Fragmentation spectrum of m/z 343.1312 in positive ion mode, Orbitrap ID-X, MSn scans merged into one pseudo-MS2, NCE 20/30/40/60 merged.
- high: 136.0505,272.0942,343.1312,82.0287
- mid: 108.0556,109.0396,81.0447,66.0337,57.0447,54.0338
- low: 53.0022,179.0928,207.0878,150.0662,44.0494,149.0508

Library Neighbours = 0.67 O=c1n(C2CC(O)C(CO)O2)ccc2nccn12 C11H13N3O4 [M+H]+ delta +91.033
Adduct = [M+H]+
Formula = C16H15FN6O2
Fragments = 272.0942 C13H11FN5O+, 108.0556 C5H6N3+, 82.0287 C4H4NO+, 81.0447 C4H5N2+, 57.0447 C2H5N2+, 54.0338 C3H4N+, 53.0022 C3HO+
Groups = amide, benzene ring, pyrimidine, aryl fluoride
Smiles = CNC(=O)CN(C)c1ncncc1-c1nc(-c2ccccc2F)no1
